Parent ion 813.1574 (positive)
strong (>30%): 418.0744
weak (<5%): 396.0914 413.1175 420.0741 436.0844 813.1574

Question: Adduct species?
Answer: [2M+Na]+
Question: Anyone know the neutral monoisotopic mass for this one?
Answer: 395.0839
Question: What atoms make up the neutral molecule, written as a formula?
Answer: C18H18FNO6S
Question: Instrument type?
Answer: Bruker timsTOF Pro 2
Question: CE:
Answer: 20/40/60 eV combined
Question: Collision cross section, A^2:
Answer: 250.7
